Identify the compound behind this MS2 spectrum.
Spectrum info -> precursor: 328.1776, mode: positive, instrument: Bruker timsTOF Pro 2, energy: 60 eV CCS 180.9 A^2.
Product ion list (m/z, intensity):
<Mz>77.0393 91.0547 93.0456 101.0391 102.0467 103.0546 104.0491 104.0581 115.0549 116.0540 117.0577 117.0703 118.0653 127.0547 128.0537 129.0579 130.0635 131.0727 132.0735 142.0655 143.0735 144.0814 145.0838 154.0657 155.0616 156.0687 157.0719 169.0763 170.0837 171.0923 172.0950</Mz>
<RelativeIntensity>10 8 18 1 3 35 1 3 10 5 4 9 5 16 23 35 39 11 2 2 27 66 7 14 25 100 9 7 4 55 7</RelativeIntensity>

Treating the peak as [M+H]+ leaves a neutral of 328.1776 - 1.0073 = 327.1703 Da.
Of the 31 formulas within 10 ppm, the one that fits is C17H21N5O2 (+2.4 ppm, RDBE 10).
MS2 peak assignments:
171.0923 C11H11N2+, loss of C6H11N3O2
156.0687 C10H8N2+, loss of C7H14N3O2
155.0616 C10H7N2+, loss of C7H15N3O2
129.0579 C9H7N+, loss of C8H15N4O2
103.0546 C8H7+, loss of C9H15N5O2
The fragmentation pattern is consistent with CCN1CN(C(=O)NC(C)c2ccccc2-n2cccn2)CC1=O, formula C17H21N5O2.
